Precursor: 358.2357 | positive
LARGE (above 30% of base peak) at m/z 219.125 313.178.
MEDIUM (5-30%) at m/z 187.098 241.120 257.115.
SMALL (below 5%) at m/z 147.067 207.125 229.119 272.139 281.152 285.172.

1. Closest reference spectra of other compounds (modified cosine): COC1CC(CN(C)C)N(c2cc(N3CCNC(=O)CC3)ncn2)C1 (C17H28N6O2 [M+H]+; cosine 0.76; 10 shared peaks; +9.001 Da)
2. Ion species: [M+H]+
3. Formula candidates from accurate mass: C15H28FN7O2 (-1.2 ppm), C18H27N7O (+2.0 ppm), C18H35N3S2 (+3.3 ppm), C18H32FN3OS (+9.6 ppm); 25 CHNOPSFCl formulas within 10 ppm
4. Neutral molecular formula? C18H27N7O
5. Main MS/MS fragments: 313.178 C16H21N6O+, 257.115 C12H13N6O+, 241.120 C12H13N6+, 219.125 C11H15N4O+, 187.098 C10H11N4+
6. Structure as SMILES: COC1CC(CN(C)C)N(c2cc(N3CCc4[nH]ncc4C3)ncn2)C1
7. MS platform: Bruker timsTOF Pro 2
8. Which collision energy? 40 eV
9. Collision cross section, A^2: 193.9
